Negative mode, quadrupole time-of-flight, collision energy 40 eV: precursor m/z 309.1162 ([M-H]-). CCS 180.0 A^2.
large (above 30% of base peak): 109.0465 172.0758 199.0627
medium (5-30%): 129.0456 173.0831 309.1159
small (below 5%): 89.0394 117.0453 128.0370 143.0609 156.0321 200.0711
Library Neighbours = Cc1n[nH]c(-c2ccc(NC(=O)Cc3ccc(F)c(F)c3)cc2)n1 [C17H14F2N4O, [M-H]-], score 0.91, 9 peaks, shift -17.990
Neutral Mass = 310.1230
Formula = C17H15FN4O
Precursor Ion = C17H14FN4O-
Fragments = 199.0627 C10H7N4O-; 173.0831 C9H9N4-; 109.0465 C7H6F-
Rdbe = 12
Smiles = Cc1n[nH]c(-c2ccc(NC(=O)Cc3cccc(F)c3)cc2)n1
